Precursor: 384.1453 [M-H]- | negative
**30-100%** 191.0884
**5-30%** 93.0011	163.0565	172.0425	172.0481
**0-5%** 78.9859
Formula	C19H25F2NO3S
Rdbe	7
Name	N-[1-(2,4-difluorophenyl)cyclohexyl]-2-(1,1-dioxo-1lambda6-thian-3-yl)acetamide
Smiles	O=C(CC1CCCS(=O)(=O)C1)NC1(c2ccc(F)cc2F)CCCCC1
Instrument	Bruker timsTOF Pro 2
Collision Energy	40 eV
Ccs	187.4
